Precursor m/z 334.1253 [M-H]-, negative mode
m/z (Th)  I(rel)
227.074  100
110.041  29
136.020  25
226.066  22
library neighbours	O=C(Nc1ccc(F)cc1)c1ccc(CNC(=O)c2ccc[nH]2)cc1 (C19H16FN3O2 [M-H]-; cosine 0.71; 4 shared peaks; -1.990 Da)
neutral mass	335.1322
formula	C21H18FNO2
smiles	Cc1cccc(OCc2ccc(C(=O)Nc3ccc(F)cc3)cc2)c1
name	N-(4-fluorophenyl)-4-[(3-methylphenoxy)methyl]benzamide
instrument	Orbitrap ID-X
collision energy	NCE 60%
